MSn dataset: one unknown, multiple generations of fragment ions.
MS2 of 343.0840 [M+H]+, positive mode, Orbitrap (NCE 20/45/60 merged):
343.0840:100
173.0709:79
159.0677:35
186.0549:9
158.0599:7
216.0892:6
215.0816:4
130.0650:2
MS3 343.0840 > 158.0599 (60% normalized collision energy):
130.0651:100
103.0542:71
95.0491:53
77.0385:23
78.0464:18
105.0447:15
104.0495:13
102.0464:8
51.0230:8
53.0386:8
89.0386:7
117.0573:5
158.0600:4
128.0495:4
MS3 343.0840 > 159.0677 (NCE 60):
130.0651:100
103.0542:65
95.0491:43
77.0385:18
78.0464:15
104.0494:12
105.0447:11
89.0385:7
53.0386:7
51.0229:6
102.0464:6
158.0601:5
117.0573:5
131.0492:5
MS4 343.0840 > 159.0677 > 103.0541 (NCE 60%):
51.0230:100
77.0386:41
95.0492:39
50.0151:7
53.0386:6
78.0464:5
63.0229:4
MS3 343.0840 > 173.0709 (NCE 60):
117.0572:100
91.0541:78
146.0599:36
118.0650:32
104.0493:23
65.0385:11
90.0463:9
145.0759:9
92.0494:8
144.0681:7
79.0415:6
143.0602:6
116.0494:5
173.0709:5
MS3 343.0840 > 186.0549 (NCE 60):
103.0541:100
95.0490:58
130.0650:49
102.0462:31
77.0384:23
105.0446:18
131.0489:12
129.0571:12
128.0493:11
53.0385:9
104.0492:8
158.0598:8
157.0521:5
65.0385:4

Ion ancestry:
C18H16ClN2O3+ -(C8H8ClNO2)-> C10H8NO+
C18H16ClN2O3+ -(C8H7ClO2)-> C10H9N2O+
C18H16ClN2O3+ -(C7H8ClNO)-> C11H8NO2+
Formula	C18H15ClN2O3
Smiles	O=C(COc1ccc(Cl)cc1)NCc1cncc(-c2ccco2)c1
